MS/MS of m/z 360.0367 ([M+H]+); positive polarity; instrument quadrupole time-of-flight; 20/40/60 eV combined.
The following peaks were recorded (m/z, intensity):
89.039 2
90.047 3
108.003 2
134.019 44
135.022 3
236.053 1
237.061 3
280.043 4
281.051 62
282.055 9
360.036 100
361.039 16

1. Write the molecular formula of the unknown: C17H13NO4S2
2. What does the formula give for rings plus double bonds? 12
3. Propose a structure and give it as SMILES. c1(C(=O)O)cccc(-c2nc(-c3ccc(S(C)(=O)=O)cc3)cs2)c1
